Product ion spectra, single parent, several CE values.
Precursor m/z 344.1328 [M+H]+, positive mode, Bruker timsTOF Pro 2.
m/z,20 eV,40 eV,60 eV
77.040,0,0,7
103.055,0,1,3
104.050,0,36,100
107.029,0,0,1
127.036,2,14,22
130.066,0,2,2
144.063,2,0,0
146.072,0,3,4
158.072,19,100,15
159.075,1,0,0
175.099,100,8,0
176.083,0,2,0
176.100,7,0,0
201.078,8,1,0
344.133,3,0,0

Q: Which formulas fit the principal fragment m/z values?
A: 127.036 C7H5F2+
Q: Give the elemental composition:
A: C17H15F2N5O
Q: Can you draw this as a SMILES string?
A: C(NC(=O)NCc1nc(-c2ccccc2)n[nH]1)c1cc(F)ccc1F
